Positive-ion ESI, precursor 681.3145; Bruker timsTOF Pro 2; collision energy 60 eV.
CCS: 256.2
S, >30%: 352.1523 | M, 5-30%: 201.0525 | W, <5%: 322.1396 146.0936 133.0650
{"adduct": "[2M+Na]+", "formula": "C19H23NO4", "fragments": "352.1523 C19H23NNaO4+; 201.0525 C10H10NaO3+; 133.0650 C9H9O+", "groups": "carboxylic acid, amide, benzene ring, pyrrolidine", "smiles": "O=C(O)C1CC2CCCCC2N1C(=O)C1OCCc2ccccc21"}
